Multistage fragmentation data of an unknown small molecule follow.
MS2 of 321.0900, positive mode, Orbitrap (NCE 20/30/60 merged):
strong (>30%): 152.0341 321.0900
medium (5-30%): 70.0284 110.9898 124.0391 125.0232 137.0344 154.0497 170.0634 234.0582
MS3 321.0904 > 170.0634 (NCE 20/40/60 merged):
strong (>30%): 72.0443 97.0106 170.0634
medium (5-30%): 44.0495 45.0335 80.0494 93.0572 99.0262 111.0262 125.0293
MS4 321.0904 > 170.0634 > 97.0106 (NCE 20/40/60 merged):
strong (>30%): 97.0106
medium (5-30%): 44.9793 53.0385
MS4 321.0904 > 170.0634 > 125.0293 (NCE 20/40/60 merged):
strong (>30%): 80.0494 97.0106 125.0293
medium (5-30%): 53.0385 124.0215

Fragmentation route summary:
C15H17N2O4S+ -(C7H5NO3)-> C8H12NOS+ -(C3H7NO)-> C5H5S+
C15H17N2O4S+ -(C7H5NO3)-> C8H12NOS+ -(C2H5O)-> C6H7NS+
1. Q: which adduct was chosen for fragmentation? [M+H]+
2. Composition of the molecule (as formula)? C15H16N2O4S
3. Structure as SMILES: COc1cc(=O)[nH]cc1C(=O)N1CCOC(c2ccsc2)C1
